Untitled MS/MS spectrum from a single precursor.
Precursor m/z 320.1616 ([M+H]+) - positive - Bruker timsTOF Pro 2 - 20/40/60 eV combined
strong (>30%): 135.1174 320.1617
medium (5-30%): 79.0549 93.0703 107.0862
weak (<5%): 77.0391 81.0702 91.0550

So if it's [M+H]+, the molecule itself is 320.1616 - 1.0073 = 319.1543 Da.
Of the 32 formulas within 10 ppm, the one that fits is C16H21N3O4 (+3.5 ppm, RDBE 8).
Candidate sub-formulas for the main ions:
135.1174 C10H15+, loss of C6H7N3O4
107.0862 C8H11+, loss of C8H11N3O4
93.0703 C7H9+, loss of C9H13N3O4
79.0549 C6H7+, loss of C10H15N3O4
Fragments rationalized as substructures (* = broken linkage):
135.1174 *C1C2CC3CC(C2)CC1C3
Confirmed: COc1c(C(=O)NC2C3CC4CC(C3)CC2C4)[nH]c(=O)[nH]c1=O (C16H21N3O4).
